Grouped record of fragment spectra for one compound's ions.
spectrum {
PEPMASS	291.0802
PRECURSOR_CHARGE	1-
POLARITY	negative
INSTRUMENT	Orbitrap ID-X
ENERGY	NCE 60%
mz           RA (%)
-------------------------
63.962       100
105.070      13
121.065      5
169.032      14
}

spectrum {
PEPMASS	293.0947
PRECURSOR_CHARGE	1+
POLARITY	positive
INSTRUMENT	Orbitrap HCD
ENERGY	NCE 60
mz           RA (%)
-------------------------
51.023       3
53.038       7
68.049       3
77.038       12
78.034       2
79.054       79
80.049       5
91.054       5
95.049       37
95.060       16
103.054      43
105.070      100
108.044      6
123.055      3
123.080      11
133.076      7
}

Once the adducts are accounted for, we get 292.0875 from 291.0802 as [M-H]-; 292.0874 from 293.0947 as [M+H]+.
Formula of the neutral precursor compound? C14H16N2O3S
Peak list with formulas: from the [M+H]+ precursor, 108.044 C6H6NO+, 105.070 C8H9+, 103.054 C8H7+, 95.060 C5H7N2+, 77.038 C6H5+
Output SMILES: Cc1ccc(S(=O)(=O)Nc2nocc2C2CC2)cc1C
